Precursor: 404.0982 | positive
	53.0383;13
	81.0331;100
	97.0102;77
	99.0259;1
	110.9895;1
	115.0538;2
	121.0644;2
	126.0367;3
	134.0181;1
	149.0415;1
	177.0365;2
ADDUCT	[M+H]+
CANDIDATE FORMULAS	C15H19ClF5N3S (+0.2 ppm), C12H23ClN3O8P (-0.5 ppm), C20H21NO4S2 (-0.7 ppm); 95 CHNOPSFCl formulas within 5 ppm
FORMULA	C20H21NO4S2
RDBE	11
SMILES	CS(=O)(=O)c1ccc(CCC(=O)N(Cc2ccsc2)Cc2ccco2)cc1
INSTRUMENT	Orbitrap ID-X
COLLISION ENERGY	60% (normalized)
